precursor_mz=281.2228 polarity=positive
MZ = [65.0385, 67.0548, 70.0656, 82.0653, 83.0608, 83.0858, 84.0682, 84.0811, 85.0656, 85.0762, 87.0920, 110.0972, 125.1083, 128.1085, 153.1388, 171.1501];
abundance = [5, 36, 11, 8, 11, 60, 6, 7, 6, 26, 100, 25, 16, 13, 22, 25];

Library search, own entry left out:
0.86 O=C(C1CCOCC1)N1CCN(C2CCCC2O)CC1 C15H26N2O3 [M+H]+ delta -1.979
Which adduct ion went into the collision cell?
[M+H]+
Neutral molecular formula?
C16H28N2O2
Give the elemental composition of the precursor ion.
C16H29N2O2+
Interpreted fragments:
110.0972 C7H12N+, 87.0920 C4H11N2+, 85.0762 C4H9N2+, 83.0858 C6H11+, 67.0548 C5H7+
Count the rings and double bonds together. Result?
4
Which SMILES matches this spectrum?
O=C(CC1CCCC1)N1CCN(C2CCCC2O)CC1
Instrument:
Bruker timsTOF Pro 2
Energy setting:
60 eV
Collision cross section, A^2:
176.3
